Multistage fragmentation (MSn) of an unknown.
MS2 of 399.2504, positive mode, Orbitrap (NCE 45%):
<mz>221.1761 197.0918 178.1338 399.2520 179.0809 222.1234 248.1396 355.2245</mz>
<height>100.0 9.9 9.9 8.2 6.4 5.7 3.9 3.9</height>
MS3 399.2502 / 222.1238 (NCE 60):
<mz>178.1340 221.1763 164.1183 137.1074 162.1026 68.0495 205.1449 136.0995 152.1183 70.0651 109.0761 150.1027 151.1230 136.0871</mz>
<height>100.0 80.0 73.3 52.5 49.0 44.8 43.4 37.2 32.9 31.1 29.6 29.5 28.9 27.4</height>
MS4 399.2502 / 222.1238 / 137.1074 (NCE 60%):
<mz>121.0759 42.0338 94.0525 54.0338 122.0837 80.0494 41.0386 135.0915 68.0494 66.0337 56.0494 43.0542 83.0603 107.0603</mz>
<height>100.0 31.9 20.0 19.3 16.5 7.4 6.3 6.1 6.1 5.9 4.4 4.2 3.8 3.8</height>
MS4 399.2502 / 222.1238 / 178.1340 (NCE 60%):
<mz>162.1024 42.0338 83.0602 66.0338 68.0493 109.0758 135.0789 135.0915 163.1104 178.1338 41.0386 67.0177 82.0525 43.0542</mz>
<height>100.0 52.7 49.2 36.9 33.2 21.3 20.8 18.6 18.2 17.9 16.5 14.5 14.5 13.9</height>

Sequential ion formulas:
C21H31N6O2+, minus C10H15N3 gives C11H16N3O2+, minus C3H3NO2 gives C8H13N2+
C21H31N6O2+, minus C10H15N3 gives C11H16N3O2+, minus CO2 gives C10H16N3+
{"adduct": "[M+H]+", "formula": "C21H30N6O2", "smiles": "Cc1cc(N2CCN(C(=O)c3n[nH]c4c3CC(C)OC4C)CC2)nc(C(C)C)n1"}
